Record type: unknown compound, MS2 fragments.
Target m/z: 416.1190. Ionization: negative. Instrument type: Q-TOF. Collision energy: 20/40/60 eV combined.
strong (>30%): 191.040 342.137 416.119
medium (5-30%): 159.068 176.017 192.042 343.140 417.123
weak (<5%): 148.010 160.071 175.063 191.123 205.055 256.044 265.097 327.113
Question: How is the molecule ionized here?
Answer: [M-H]-
Question: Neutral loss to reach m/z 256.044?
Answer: C8H8N4
Question: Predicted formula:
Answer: C22H19N5O2S
Question: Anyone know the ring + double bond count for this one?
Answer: 16
Question: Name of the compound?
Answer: 2-{[4-methyl-5-(pyridin-4-yl)-4H-1,2,4-triazol-3-yl]sulfanyl}-N-(4-phenoxyphenyl)acetamide
Question: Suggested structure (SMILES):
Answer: Cn1c(SCC(=O)Nc2ccc(Oc3ccccc3)cc2)nnc1-c1ccncc1
